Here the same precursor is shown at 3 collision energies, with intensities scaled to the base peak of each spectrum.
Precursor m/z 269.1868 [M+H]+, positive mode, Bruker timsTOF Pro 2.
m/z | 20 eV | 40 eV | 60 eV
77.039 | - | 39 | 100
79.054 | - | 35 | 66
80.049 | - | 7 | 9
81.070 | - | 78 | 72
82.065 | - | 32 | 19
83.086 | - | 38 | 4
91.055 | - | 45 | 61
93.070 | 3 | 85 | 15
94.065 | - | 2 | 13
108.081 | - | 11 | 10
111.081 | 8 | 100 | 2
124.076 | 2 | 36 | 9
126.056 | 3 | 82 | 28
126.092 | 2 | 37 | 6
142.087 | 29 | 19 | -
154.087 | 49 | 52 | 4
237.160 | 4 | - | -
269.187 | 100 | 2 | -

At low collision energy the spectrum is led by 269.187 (C14H25N2O3+); at high energy, 77.039 (C6H5+) takes over.
Question: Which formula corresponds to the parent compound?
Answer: C14H24N2O3
Question: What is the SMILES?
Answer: COCC1CCN(C(=O)N2CCC3(CCOC3)C2)C1
